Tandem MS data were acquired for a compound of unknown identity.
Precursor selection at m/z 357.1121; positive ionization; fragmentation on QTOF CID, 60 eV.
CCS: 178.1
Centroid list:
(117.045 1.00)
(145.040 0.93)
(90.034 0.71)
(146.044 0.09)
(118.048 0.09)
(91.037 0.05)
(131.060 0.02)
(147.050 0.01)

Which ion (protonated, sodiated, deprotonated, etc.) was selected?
[M+H]+
Best-fit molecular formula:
C18H17ClN4O2
Annotation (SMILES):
O=C(Nc1cccc(Cl)c1N1CCOCC1)c1cccc2cn[nH]c12
